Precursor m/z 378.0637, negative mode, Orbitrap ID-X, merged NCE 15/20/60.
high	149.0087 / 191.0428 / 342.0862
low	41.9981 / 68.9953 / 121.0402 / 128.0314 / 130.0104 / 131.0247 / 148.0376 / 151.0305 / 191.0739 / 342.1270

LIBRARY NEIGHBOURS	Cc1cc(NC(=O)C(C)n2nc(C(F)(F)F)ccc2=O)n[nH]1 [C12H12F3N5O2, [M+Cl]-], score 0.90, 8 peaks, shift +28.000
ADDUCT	[M+Cl]-
NEUTRAL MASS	343.0944
CANDIDATE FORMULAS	C15H13F4N3O2 (-0.3 ppm), C10H19FN3O7P (-0.5 ppm), C10H14ClF4N7 (+2.2 ppm), C9H19Cl2N7O3 (+4.8 ppm); 42 CHNOPSFCl formulas within 5 ppm
FORMULA	C15H13F4N3O2
GROUPS	amide; benzene ring; trifluoromethyl; aryl fluoride
SMILES	n1(C(C)C(=O)Nc2cc(F)ccc2C)nc(C(F)(F)F)ccc1=O
